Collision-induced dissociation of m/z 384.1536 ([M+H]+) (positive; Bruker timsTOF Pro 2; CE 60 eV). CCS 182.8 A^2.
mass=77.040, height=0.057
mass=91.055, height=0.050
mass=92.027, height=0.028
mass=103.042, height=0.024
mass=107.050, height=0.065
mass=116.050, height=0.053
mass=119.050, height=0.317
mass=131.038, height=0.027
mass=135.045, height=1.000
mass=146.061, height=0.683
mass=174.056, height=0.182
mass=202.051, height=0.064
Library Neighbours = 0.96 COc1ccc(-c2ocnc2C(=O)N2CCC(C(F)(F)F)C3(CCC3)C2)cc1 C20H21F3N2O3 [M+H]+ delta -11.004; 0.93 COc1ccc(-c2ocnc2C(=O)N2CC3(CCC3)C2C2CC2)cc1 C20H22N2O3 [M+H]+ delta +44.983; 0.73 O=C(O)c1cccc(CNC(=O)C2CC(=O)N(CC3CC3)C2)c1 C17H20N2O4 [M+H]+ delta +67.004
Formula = C18H20F3N3O3
Smiles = COc1ccc(-c2ocnc2C(=O)NCC2CCN(CC(F)(F)F)C2)cc1
